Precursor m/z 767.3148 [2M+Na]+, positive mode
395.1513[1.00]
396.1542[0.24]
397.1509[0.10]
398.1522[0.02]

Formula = C19H24N4O2S
Fragments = 395.1513 C19H24N4NaO2S+
Instrument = Bruker timsTOF Pro 2
Collision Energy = 40 eV
Ccs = 275.4
